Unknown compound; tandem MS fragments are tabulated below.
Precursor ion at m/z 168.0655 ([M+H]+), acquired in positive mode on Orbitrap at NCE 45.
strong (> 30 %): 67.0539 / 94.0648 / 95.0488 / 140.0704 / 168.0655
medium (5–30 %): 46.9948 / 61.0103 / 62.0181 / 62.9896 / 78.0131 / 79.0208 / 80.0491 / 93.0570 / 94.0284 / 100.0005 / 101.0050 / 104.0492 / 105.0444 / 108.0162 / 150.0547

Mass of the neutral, [M+H]+ basis: 168.0655 - 1.0073 = 167.0582 Da
Entry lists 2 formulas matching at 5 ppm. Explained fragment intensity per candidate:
C8H9NO3 -0.1 ppm, 74%
C6H11F2NS +1.2 ppm, 29%
Evidence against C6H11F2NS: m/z 140.0704 is matched only by C7H10NO2+ from C8H9NO3.
The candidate C8H9NO3 wins on explained fragment intensity; error -0.1 ppm, RDBE 5.
The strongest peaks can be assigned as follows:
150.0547 C8H8NO2+, loss of water (H2O)
140.0704 C7H10NO2+, loss of carbon monoxide (CO)
104.0492 C7H6N+, loss of CH4O3
94.0648 C6H8N+, loss of C2H2O3
94.0284 C5H4NO+, loss of C3H6O2
93.0570 C6H7N+, loss of C2H3O3
80.0491 C5H6N+, loss of C3H4O3
Possible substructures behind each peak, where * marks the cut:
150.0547 *C(=O)c1cc(CC)c[nH]c1=O
94.0284 *c1c[nH]c(=O)c(*)c1
Pretty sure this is CCc1c[nH]c(=O)c(C(=O)O)c1 - formula checks out as C8H9NO3.
